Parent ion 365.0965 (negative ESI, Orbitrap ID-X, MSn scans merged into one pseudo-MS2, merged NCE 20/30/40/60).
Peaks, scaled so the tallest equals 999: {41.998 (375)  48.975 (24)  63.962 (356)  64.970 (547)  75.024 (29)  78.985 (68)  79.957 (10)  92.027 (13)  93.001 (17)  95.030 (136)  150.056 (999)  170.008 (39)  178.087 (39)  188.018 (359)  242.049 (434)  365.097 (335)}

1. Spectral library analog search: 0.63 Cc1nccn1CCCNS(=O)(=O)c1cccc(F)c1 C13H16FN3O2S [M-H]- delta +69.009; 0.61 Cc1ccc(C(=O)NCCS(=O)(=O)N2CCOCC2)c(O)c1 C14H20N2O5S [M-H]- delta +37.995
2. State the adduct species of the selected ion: [M-H]-
3. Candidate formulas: C12H20ClFN6O2S (-0.9 ppm), C17H19FN2O4S (-3.2 ppm), C14H21Cl2FN4O2 (+3.3 ppm); 63 CHNOPSFCl formulas within 5 ppm
4. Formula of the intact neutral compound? C17H19FN2O4S
5. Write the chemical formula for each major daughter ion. 242.049 C10H12NO4S-; 150.056 C8H8NO2-; 64.970 HO2S-
6. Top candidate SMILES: c1(C(=O)NCCS(=O)(=O)NCc2ccc(F)cc2)cccc(OC)c1
